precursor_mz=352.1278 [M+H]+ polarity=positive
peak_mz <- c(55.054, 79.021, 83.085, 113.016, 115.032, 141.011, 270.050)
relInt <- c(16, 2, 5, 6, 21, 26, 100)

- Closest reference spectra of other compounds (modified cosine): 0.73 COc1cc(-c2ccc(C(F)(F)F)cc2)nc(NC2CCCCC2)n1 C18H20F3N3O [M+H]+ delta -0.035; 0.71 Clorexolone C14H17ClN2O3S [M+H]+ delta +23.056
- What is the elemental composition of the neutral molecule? C17H19F2N3OS
- Write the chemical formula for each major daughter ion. 270.050 C11H10F2N3OS+; 141.011 C5H5N2OS+; 115.032 C4H7N2S+; 113.016 C4H5N2S+; 83.085 C6H11+; 55.054 C4H7+
- Which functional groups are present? amide; benzene ring; thiazole; aryl fluoride
- Putative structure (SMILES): Cc1nc(NC2CCCCC2)sc1C(=O)Nc1ccc(F)cc1F
- Which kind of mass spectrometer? Orbitrap ID-X
- Energy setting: NCE 45%
